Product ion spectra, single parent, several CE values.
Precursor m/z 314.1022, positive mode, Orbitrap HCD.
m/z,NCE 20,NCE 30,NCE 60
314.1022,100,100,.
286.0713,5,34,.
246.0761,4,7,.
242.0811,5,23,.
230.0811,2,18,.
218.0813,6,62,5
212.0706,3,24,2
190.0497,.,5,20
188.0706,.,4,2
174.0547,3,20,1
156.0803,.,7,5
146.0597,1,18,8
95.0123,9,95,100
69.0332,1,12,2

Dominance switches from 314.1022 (C17H16NO5+) to 95.0123 (C5H3O2+) across the collision energy range.
{"adduct": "[M+H]+", "fragments": "286.0713 C15H12NO5+, 242.0811 C14H12NO3+, 230.0811 C13H12NO3+, 218.0813 C12H12NO3+, 212.0706 C13H10NO2+, 190.0497 C10H8NO3+, 174.0547 C10H8NO2+, 146.0597 C9H8NO+", "formula": "C17H15NO5", "smiles": "CCOC(=O)c1oc2ccc(NC(=O)c3ccco3)cc2c1C"}
